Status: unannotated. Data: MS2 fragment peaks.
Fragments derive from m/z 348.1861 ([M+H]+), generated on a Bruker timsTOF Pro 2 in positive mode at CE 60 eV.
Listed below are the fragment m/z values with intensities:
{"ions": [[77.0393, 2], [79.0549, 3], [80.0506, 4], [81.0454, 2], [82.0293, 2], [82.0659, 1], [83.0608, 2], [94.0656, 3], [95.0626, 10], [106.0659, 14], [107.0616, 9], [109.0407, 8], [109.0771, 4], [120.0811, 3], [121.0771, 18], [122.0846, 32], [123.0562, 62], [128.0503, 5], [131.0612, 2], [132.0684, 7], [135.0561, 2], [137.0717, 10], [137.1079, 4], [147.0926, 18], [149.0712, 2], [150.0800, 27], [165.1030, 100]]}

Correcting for [M+H]+, the parent compound comes out at 348.1861 - 1.0073 = 347.1788 Da.
Accurate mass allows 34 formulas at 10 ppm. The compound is C17H25N5OS (+2.4 ppm, 8 rings plus double bonds).
Peak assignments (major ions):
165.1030 C9H13N2O+, loss of C8H13N3S
147.0926 C9H11N2+, loss of C8H15N3OS
132.0684 C8H8N2+, loss of C9H18N3OS
122.0846 C7H10N2+, loss of C10H16N3OS
121.0771 C7H9N2+, loss of C10H17N3OS
109.0407 C5H5N2O+, loss of C12H21N3S
106.0659 C7H8N+, loss of C10H18N4OS
Fragment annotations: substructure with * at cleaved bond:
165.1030 *C(=O)c1cn(C)nc1C(C)(C)C
109.0407 *C(=O)c1cn(C)nc1*
Record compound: 1-(3-tert-butyl-1-methyl-1H-pyrazole-4-carbonyl)-4-(4-methyl-1,3-thiazol-2-yl)piperazine [C17H25N5OS] Cc1csc(N2CCN(C(=O)c3cn(C)nc3C(C)(C)C)CC2)n1
